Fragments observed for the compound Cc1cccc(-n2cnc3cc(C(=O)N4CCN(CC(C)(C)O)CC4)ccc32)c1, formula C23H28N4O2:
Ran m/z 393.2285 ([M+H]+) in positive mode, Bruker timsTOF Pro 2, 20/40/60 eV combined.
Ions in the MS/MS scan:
141.1393 <49> [C8H17N2+]
180.0817 <166>
192.0690 <133> [C13H8N2+]
207.0926 <93> [C14H11N2+]
235.0884 <999> [C15H11N2O+]
375.2179 <30> [C23H27N4O+]
393.2295 <309> [C23H29N4O2+]
CCS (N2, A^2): 212.3
